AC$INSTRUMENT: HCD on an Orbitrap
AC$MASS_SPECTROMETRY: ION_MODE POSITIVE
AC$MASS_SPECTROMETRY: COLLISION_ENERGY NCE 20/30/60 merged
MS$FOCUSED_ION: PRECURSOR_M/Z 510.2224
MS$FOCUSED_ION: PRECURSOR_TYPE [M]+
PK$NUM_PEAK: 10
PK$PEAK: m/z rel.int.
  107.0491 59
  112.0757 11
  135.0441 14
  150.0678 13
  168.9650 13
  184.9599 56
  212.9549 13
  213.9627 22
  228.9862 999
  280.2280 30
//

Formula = C26H41BrNO4+
Smiles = COc1cc(Br)c(C[N+]2(CCOCCC3CCC4CC3C4(C)C)CCOCC2)cc1OC
Name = Pinaverium
